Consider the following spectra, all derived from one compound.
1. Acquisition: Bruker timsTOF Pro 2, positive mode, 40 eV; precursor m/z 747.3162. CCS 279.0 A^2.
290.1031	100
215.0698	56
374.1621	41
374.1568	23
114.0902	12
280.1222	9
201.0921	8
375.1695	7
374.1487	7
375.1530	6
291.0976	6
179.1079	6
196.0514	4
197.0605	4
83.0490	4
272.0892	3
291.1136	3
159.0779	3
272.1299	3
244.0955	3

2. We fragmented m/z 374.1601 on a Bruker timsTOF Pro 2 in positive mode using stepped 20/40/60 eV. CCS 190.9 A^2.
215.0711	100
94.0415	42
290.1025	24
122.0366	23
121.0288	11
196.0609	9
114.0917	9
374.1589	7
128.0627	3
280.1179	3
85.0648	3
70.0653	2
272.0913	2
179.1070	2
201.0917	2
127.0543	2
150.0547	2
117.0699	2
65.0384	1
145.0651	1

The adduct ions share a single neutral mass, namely 373.1545 from 747.3162 as [2M+H]+, 373.1528 from 374.1601 as [M+H]+.
Predicted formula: C20H23NO6
What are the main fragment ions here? from the [M+H]+ precursor, 290.1025 C15H16NO5+, 215.0711 C13H11O3+, 122.0366 C7H6O2+, 121.0288 C7H5O2+, 94.0415 C6H6O+
Proposed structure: Cc1oc(C(=O)N(CC(=O)O)C2CCOCC2)cc1COc1ccccc1
What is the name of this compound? 2-{1-[5-methyl-4-(phenoxymethyl)furan-2-yl]-N-(oxan-4-yl)formamido}acetic acid
